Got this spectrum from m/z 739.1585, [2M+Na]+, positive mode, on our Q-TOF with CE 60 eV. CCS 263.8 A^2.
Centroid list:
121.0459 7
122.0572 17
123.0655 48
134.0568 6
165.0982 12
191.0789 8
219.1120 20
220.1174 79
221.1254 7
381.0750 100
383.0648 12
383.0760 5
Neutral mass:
358.0851
What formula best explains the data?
C16H20Cl2N2O3
Structure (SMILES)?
C(=O)(NCCC(=O)N1CCCC1)C(C)Oc1ccc(Cl)cc1Cl
